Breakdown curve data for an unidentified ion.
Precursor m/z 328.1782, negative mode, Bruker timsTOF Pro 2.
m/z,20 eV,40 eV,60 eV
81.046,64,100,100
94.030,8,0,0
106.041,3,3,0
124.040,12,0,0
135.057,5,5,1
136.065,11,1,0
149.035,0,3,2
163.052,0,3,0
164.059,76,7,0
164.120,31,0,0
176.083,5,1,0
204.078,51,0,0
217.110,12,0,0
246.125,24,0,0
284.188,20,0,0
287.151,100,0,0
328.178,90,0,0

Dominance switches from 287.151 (C15H19N4O2-) to 81.046 (C4H5N2-) across the collision energy range.
ADDUCT: [M-H]-
FORMULA: C17H23N5O2
SMILES: Cc1cnn(C2CCCN(C(=O)Nc3c(C)noc3C3CC3)C2)c1
